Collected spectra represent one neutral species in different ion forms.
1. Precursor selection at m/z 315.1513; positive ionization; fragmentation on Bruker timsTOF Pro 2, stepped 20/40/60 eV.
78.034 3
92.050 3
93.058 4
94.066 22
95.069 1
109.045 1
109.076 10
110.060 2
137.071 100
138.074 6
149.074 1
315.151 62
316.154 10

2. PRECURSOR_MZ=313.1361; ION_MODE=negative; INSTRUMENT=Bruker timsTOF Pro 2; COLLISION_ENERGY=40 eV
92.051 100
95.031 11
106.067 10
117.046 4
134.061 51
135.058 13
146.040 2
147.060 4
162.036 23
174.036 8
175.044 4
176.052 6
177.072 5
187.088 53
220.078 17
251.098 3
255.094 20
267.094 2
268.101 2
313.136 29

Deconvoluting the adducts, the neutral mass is 314.1440 from 315.1513 as [M+H]+; 314.1434 from 313.1361 as [M-H]-.
- Which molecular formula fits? C18H19FN2O2
- Fragmentation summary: from the [M-H]- precursor, 255.094 C15H12FN2O-, 220.078 C12H11FNO2-, 187.088 C11H11N2O-, 162.036 C9H5FNO-, 92.051 C6H6N-
- Top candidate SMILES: Cc1cc(C(=O)NC2(c3cccc(F)c3)CCOCC2)ccn1
